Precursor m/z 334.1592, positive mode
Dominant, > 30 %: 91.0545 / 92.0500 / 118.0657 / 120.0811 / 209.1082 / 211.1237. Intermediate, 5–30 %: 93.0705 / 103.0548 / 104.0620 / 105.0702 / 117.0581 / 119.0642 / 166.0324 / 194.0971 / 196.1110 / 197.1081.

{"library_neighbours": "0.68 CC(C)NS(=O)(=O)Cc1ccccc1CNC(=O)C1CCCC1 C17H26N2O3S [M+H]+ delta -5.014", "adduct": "[M+H]+", "candidate_formulas": "C17H23N3O2S (+2.5 ppm), C14H22ClF2N5 (-3.8 ppm), C14H25Cl2N5 (+9.7 ppm); 48 CHNOPSFCl formulas within 10 ppm", "formula": "C17H23N3O2S", "fragments": "211.1237 C14H15N2+; 209.1082 C14H13N2+; 120.0811 C8H10N+", "smiles": "c1cccc(CS(=O)(=O)NC(C)C)c1CNc1cccc(C)n1", "name": "1-(2-{[(6-methylpyridin-2-yl)amino]methyl}phenyl)-N-(propan-2-yl)methanesulfonamide", "instrument": "Bruker timsTOF Pro 2", "collision_energy": "40 eV", "ccs": "174.5"}
